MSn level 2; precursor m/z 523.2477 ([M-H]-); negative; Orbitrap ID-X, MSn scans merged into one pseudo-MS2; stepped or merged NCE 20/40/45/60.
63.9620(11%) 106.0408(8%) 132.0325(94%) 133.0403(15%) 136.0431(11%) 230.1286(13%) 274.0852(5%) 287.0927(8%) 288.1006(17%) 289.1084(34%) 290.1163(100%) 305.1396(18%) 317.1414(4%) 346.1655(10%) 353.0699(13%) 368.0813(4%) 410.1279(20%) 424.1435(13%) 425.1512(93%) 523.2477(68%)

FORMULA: C27H36N6O3S
FRAGMENTS: 424.1435 C21H22N5O3S-; 410.1279 C20H20N5O3S-; 368.0813 C17H14N5O3S-; 353.0699 C17H13N4O3S-; 317.1414 C19H17N4O-; 136.0431 C4H10NO2S-; 106.0408 C5H4N3-; 63.9620 O2S-
CLASS: Benzenoids > Benzene and substituted derivatives > Benzenesulfonamides
NAME: Fedratinib
SMILES: Cc1cnc(Nc2ccc(OCCN3CCCC3)cc2)nc1Nc1cccc(S(=O)(=O)NC(C)(C)C)c1
